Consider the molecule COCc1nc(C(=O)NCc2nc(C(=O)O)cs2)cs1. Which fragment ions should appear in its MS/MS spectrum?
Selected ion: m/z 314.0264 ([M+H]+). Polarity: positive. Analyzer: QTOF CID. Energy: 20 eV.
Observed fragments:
98.006 (8), 141.012 (13), 141.996 (25), 153.012 (10), 156.012 (53), 238.011 (21), 263.990 (14), 282.001 (57), 296.016 (100), 314.026 (38)
CCS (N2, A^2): 172.1
